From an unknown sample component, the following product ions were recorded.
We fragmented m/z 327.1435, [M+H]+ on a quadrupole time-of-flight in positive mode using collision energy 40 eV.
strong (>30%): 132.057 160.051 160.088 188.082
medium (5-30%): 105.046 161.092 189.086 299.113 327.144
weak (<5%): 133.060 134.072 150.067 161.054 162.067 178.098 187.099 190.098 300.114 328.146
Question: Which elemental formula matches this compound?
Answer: C15H17F3N4O
Question: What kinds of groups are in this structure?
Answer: amide, pyridine, pyrazole, trifluoromethyl
Question: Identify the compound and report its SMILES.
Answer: N(CC1(C(F)(F)F)CC1)C(=O)c1cc2cnn(CC)c2nc1C
Question: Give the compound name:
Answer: 1-ethyl-6-methyl-N-{[1-(trifluoromethyl)cyclopropyl]methyl}-1H-pyrazolo[3,4-b]pyridine-5-carboxamide
